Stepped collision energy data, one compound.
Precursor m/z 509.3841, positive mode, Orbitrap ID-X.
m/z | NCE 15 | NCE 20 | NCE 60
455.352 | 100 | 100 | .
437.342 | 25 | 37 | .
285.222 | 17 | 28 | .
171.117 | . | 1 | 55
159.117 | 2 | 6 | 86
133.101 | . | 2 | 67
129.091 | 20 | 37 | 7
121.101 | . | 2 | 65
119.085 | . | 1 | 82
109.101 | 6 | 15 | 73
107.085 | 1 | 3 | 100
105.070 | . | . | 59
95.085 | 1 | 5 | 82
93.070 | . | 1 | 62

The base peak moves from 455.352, C30H47O3+, at the lowest energy to 107.085, C8H11+, at the highest.
{"adduct": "[M+H]+", "formula": "C30H52O6", "np_class": "Terpenoids > Triterpenoids > Lanostane, Tirucallane and Euphane triterpenoids", "smiles": "CC(C)(O)C(O)CCC(CO)C1CCC2(C)C3=C(CC(O)C12C)C1(C)CC(O)C(O)C(C)(C)C1CC3", "name": "Fasciculol C"}
